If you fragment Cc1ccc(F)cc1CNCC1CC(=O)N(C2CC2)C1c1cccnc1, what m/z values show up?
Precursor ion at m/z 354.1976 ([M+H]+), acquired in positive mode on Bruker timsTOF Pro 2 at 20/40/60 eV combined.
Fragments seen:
103.055 8
118.066 6
123.061 89 C8H8F+
132.082 7
149.108 6
150.072 21 C9H9FN+
160.077 4 C10H10NO+
217.134 11 C13H17N2O+
273.141 15 C16H18FN2O+
297.141 11 C18H18FN2O+
354.198 100 C21H25FN3O+
Ion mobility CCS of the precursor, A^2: 183.9
